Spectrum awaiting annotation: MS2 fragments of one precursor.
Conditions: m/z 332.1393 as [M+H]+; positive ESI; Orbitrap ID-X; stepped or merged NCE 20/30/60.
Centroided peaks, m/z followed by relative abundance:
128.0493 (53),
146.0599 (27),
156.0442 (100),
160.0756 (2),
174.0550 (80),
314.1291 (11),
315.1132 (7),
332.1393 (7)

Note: [M+H]+ assumed; M = 332.1393 - 1.0073 = 331.1320 Da.
Candidate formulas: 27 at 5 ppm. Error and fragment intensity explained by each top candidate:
C20H17N3O2 -0.2 ppm, 100%
C17H18FN3O3 -3.6 ppm, 100%
C8H20F2N7O3P -3.9 ppm, 100%
Tie-break: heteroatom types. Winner C20H17N3O2 (-0.2 ppm, RDBE 14); runner-up C17H18FN3O3 needs more element kinds.
Observed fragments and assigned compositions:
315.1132 C20H15N2O2+, loss of ammonia (H3N)
314.1291 C20H16N3O+, loss of water (H2O)
174.0550 C10H8NO2+, loss of C10H10N2
156.0442 C10H6NO+, loss of C10H12N2O
146.0599 C9H8NO+, loss of C11H10N2O
128.0493 C9H6N+, loss of C11H12N2O2
Give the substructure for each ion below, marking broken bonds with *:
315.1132 *C(=O)c1cccc2c1CCCN2C(=O)c1cccc2cccnc12
156.0442 *C(=O)c1cccc2cccnc12
146.0599 *CCc1c(*)cccc1C(N)=O
128.0493 *c1cccc2cccnc12
The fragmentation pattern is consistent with NC(=O)c1cccc2c1CCCN2C(=O)c1cccc2cccnc12, formula C20H17N3O2.
